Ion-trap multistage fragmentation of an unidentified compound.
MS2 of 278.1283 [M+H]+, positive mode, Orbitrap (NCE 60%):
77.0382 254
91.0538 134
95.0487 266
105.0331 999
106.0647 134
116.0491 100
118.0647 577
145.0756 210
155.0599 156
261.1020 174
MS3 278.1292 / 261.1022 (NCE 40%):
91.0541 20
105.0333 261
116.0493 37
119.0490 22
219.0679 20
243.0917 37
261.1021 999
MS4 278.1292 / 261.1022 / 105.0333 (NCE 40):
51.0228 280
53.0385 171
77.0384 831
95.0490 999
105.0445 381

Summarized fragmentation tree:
C17H16N3O+, minus H3N gives C17H13N2O+, minus C10H8N2 gives C7H5O+
What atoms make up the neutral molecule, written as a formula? C17H15N3O. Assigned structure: Cc1ccc(-n2cnc(N)c2C(=O)c2ccccc2)cc1.
